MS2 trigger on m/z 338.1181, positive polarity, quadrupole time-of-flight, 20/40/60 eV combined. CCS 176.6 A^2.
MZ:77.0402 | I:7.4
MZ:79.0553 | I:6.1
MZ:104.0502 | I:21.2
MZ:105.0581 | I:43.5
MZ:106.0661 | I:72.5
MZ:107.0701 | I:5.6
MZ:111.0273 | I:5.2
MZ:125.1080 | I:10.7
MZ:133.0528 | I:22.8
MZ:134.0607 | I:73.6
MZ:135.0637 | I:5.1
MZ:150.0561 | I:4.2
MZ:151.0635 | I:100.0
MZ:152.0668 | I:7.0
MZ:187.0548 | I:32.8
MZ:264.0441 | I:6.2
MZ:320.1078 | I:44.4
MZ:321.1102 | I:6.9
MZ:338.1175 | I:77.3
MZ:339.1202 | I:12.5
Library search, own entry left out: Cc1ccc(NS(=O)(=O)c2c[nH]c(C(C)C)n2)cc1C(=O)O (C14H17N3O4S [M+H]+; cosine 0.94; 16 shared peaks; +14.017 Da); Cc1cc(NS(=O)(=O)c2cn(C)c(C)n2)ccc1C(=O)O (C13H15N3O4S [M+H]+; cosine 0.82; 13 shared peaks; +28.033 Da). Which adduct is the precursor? [M+H]+. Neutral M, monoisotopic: 337.1096. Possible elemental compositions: C14H24ClNO4S (-1.9 ppm), C15H19N3O4S (+3.5 ppm), C13H21F2N3OS2 (+4.2 ppm), C12H15N7O5 (-7.8 ppm); 67 CHNOPSFCl formulas within 10 ppm. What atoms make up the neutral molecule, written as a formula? C15H19N3O4S. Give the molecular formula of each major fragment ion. 151.0635 C8H9NO2+, 134.0607 C8H8NO+, 106.0661 C7H8N+. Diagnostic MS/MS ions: 77.0402 = phenyl. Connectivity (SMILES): Cc1c(NS(=O)(=O)c2cn(CC(C)C)cn2)cccc1C(=O)O.
